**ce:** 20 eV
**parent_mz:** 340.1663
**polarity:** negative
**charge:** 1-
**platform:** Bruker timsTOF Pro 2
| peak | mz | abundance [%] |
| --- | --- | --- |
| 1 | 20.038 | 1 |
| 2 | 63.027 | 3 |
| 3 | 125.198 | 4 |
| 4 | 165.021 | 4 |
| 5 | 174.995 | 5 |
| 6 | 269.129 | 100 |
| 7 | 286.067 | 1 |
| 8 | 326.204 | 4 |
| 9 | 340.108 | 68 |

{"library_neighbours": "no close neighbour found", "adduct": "[M-H]-", "candidate_formulas": "C19H23N3O3 (-1.1 ppm), C17H22F3N3O (+6.1 ppm), C16H33Cl2NS (+7.3 ppm); 43 CHNOPSFCl formulas within 10 ppm", "formula": "C19H23N3O3", "fragments": "269.129 C16H17N2O2-", "groups": "alcohol, urea, benzene ring", "smiles": "Cc1noc(C2CC2)c1NC(=O)NC1(CO)CCCc2ccccc21"}
